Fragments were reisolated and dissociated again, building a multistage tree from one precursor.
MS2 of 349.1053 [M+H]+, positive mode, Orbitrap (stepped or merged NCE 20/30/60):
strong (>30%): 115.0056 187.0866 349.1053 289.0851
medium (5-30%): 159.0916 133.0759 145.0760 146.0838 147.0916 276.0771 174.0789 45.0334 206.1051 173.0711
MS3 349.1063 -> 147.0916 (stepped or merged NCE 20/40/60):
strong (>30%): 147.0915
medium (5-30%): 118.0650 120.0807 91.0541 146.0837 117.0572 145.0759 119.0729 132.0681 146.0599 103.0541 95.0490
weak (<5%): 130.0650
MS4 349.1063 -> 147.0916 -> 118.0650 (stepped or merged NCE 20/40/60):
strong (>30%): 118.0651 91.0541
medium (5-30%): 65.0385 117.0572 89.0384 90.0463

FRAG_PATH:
C16H18ClN4O3+ -(C7H7ClN2O3)-> C9H11N2+ -(CH3N)-> C8H8N+
{"formula": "C16H17ClN4O3", "smiles": "C(=O)(COC)N1CCc2cc(NC(=O)Cn3cc(Cl)cn3)ccc21"}
